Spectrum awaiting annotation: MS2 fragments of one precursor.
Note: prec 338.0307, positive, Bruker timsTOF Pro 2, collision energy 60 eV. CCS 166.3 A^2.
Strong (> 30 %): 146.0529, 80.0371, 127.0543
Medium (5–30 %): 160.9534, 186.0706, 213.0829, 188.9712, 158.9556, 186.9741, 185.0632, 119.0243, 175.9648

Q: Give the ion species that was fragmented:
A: [M+H]+
Q: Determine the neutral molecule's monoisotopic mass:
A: 337.0226
Q: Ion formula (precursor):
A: C14H14BrFN3O+
Q: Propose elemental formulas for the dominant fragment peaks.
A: 213.0829 C13H10FN2+, 158.9556 C4H4BrN2+, 146.0529 C10H7F+, 127.0543 C10H7+, 80.0371 C4H4N2+
Q: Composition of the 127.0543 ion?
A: C10H7+
Q: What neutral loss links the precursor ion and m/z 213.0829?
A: CH4BrNO
Q: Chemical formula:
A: C14H13BrFN3O
Q: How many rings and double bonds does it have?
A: 9
Q: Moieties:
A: alcohol, aniline nitrogen, benzene ring, pyrrolidine, pyrimidine, aryl fluoride, aryl bromide
Q: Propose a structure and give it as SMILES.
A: OC1CC(c2ccc(F)cc2)N(c2ncncc2Br)C1
